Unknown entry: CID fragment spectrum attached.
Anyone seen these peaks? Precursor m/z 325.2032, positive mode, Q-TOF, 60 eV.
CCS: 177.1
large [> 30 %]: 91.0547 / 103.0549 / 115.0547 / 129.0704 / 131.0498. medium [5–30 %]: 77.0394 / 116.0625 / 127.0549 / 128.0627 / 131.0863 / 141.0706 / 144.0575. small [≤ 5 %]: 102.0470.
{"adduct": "[M+H]+", "formula": "C19H24N4O", "smiles": "O=C(c1ccccc1C1CCC1)N1CCCC(Cn2cncn2)C1"}
